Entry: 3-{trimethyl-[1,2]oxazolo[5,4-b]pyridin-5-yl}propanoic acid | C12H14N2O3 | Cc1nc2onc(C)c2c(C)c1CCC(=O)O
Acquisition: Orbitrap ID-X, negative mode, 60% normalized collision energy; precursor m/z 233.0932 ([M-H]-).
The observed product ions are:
big peaks (over 30%): 173.0717 / 41.9981 / 159.0560. mid-size peaks (5 to 30%): 146.0482 / 199.0518 / 131.0611 / 146.0609.
